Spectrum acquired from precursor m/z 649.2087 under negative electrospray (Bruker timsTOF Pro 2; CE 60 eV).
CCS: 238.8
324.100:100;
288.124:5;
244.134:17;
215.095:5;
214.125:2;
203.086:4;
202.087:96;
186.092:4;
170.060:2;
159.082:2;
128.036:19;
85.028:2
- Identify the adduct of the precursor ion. [2M-H]-
- Neutral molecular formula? C16H20ClNO4
- Note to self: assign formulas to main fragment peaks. 324.100 C16H19ClNO4-, 288.124 C16H18NO4-, 244.134 C15H18NO2-, 202.087 C12H12NO2-, 186.092 C12H12NO-, 128.036 C5H6NO3-
- Which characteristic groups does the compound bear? carboxylic acid; amide; benzene ring; aryl chloride
- Resolved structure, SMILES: CCC(NC(=O)C1(c2ccccc2Cl)CCOCC1)C(=O)O
